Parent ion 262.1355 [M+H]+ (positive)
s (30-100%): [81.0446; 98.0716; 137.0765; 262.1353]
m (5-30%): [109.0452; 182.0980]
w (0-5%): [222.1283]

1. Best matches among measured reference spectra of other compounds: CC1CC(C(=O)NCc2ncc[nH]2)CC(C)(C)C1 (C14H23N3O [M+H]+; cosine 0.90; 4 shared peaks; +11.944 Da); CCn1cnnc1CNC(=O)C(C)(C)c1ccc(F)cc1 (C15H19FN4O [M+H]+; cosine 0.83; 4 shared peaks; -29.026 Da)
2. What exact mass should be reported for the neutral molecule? 261.1277
3. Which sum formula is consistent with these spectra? C14H16FN3O
4. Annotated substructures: amide, benzene ring, imidazole, aryl fluoride
5. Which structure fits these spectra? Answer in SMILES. CCC(C(=O)NCc1ncc[nH]1)c1ccc(F)cc1
6. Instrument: Bruker timsTOF Pro 2
7. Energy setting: 20 eV
8. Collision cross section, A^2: 164.4
